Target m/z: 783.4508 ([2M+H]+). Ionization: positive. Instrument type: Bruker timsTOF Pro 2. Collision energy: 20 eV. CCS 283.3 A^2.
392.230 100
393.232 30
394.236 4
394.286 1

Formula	C19H29N5O4
Precursor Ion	C38H59N10O8+
